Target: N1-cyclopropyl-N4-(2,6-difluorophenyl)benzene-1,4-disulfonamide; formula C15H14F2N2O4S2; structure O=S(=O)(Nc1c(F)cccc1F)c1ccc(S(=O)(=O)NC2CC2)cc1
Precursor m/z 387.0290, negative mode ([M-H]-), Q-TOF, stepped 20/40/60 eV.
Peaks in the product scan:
abundant (30-100%) | 267.0178 387.0298 [C15H13F2N2O4S2-]
less abundant (5-30%) | 127.0242 128.0320 [C6H4F2N-] 203.0556
low abundance (0-5%) | 107.0188 170.9797 183.0495 219.0503 247.0122 323.0678
